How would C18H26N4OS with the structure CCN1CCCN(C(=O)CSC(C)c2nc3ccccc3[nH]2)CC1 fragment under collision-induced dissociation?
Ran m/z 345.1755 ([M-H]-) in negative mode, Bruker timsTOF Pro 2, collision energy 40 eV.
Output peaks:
strong (>30%): 143.0612 201.1063
medium (5-30%): 189.0505 189.0468 145.0766
weak (<5%): 183.0545 175.0318 72.9754
